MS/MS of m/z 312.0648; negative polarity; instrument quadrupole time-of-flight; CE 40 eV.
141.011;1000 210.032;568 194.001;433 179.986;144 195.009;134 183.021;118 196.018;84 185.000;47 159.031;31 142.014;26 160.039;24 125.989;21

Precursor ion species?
[M-H]-
Mass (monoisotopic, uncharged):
313.0717
Chemical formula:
C14H16ClNO5
Formula, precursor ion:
C14H15ClNO5-
The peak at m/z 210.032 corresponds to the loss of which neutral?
C4H6O3
SMILES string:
COc1cc(C(=O)N2CCOCC2CC(=O)O)ccc1Cl
